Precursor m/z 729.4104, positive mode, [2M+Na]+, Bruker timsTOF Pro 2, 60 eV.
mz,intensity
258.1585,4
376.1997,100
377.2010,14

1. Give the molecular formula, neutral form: C21H27N3O2
2. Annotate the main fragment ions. 376.1997 C21H27N3NaO2+; 258.1585 C13H21N3NaO+
3. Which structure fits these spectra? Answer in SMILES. O(C)c1cc(C)c(CN2CCN(C(=O)Cc3ccccc3)CC2)c(C)n1
